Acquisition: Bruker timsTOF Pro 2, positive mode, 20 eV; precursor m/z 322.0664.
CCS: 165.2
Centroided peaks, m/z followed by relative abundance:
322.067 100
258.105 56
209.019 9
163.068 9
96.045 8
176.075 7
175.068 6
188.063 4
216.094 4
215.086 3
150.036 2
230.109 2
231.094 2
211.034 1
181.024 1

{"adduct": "[M+H]+", "formula": "C14H12FN3O3S", "smiles": "Cc1cc(CS(=O)(=O)c2nccn2-c2cccc(F)c2)no1", "name": "3-({[1-(3-fluorophenyl)-1H-imidazol-2-yl]sulfonyl}methyl)-5-methyl-1,2-oxazole"}
